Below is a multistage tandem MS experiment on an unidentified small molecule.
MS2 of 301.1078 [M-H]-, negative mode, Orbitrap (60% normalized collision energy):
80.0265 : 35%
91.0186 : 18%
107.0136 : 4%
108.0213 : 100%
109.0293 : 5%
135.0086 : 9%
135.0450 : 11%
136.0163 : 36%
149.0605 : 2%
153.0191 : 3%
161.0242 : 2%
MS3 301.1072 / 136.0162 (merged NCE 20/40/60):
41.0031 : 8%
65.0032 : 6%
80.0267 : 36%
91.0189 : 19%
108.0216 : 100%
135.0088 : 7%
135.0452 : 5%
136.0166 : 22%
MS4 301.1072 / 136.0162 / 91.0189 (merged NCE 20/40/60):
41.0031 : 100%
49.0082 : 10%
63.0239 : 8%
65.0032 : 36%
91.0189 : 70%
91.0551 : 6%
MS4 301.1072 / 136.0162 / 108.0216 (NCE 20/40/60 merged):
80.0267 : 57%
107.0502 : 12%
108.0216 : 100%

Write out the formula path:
C17H17O5-, minus C10H13O2 gives C7H4O3-, minus CHO2 gives C6H3O-
C17H17O5-, minus C10H13O2 gives C7H4O3-, minus CO gives C6H4O2-
formula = C17H18O5
smiles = COc1cc(OC)cc(C(C)C(=O)c2ccc(O)cc2O)c1
